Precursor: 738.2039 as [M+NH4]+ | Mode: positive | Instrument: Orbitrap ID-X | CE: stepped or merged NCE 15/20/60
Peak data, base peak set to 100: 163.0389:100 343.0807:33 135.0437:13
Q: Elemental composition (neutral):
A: C36H32O16
Q: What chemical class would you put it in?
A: Lignans, neolignans and related compounds > Cyclobutane lignans
Q: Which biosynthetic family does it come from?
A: Shikimates and Phenylpropanoids / Lignans / Neolignans
Q: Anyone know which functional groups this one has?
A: carboxylic acid; ester; phenol; benzene ring
Q: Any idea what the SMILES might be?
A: O=C(O)C(Cc1ccc(O)c(O)c1)OC(=O)C1C(C(=O)OC(Cc2ccc(O)c(O)c2)C(=O)O)C(c2ccc(O)c(O)c2)C1c1ccc(O)c(O)c1
Q: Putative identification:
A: Sagerinic acid
Q: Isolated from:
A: Salvia officinalis
